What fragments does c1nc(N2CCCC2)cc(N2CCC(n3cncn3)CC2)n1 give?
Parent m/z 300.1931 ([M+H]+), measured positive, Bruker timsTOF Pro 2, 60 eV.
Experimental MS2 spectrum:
79.0299 6 <C4H3N2+>;
81.0458 2 <C4H5N2+>;
121.0767 27 <C7H9N2+>;
123.0673 3 <C5H7N4+>;
135.0670 37 <C6H7N4+>;
148.0879 2 <C8H10N3+>;
161.0841 3 <C8H9N4+>;
175.0987 11 <C9H11N4+>;
177.1144 100 <C9H13N4+>;
189.1146 4 <C10H13N4+>;
201.1142 2 <C11H13N4+>;
203.1299 9 <C11H15N4+>;
231.1613 5 <C13H19N4+>
Ion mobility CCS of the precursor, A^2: 176.1
